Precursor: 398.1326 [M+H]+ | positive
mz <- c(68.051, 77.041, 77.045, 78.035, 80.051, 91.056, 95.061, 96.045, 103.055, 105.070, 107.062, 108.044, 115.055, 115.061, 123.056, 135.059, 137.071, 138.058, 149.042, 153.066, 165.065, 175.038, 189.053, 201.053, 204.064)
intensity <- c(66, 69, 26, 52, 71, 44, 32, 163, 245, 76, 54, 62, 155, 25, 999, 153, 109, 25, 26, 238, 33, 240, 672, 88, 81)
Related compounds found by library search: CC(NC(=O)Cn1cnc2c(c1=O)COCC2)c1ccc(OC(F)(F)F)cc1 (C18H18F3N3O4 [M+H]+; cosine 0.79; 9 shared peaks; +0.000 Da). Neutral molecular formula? C18H18F3N3O4. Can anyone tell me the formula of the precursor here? C18H19F3N3O4+. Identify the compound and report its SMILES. O=C(Cn1cnc2c(c1=O)COCC2)NCCc1ccc(OC(F)(F)F)cc1. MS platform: Bruker timsTOF Pro 2. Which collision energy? 60 eV. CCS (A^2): 180.7.
